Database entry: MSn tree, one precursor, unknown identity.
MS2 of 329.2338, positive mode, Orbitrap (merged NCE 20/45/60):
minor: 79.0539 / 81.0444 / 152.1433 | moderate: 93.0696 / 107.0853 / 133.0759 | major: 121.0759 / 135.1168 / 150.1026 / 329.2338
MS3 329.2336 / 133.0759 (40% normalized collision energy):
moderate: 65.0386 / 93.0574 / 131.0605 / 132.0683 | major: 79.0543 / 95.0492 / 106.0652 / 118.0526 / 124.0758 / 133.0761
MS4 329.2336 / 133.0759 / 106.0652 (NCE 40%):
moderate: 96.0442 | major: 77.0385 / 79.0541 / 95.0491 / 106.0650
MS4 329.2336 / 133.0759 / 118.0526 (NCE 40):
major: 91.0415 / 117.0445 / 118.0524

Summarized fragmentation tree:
C19H29N4O+, minus C11H20N2O gives C8H9N2+, minus CHN gives C7H8N+
C19H29N4O+, minus C11H20N2O gives C8H9N2+, minus CH3 gives C7H6N2+
Question: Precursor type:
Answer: [M+H]+
Question: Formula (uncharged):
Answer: C19H28N4O
Question: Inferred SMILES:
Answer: O=C(CN1CCCC1c1ccn[nH]1)NC1C2CC3CC(C2)CC1C3
